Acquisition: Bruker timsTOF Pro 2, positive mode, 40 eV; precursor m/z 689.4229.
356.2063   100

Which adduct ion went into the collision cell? [2M+Na]+
From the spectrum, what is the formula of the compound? C17H27N5O2
